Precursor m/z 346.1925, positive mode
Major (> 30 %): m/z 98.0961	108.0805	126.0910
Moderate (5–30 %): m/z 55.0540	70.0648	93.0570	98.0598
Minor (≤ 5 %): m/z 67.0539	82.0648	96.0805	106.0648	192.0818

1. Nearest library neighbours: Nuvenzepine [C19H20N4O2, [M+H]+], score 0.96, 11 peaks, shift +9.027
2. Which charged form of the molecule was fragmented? [M+H]+
3. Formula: C19H24FN3O2
4. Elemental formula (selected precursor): C19H25FN3O2+
5. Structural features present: amide; tertiary amine; benzene ring; piperidine; aryl fluoride
6. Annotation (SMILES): CN1CCC(C(=O)N2CCCC(c3nc4ccc(F)cc4o3)C2)CC1
7. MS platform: Orbitrap ID-X
8. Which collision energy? 60% (normalized)
